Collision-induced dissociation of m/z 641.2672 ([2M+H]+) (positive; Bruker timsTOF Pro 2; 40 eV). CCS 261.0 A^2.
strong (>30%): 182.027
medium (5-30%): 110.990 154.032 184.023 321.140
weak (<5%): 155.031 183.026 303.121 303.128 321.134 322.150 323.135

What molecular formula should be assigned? C15H20N4O2S. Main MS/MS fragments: 303.128 C15H19N4OS+; 182.027 C8H8NO2S+; 154.032 C7H8NOS+; 110.990 C5H3OS+. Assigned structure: CN(CC(=O)Nc1cc(C(C)(C)C)n[nH]1)C(=O)c1cccs1.
